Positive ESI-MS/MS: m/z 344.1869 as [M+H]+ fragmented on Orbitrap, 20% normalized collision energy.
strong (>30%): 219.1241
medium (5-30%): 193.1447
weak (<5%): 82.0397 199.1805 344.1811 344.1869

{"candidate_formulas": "C14H31Cl2N3O2 (+0.8 ppm), C14H27F2NO6 (-3.0 ppm), C18H22FN5O (-3.5 ppm), C12H30ClN5O2S (-3.6 ppm); 19 CHNOPSFCl formulas within 5 ppm", "formula": "C18H22FN5O", "smiles": "Cc1ccc(N2CCCC(NC(=O)NCc3cccc(F)c3)C2)nn1"}
